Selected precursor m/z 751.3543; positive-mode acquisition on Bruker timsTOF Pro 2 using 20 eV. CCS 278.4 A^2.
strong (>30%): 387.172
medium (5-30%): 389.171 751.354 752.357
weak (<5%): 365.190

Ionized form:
[2M+Na]+
Which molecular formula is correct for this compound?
C19H28N2O3S
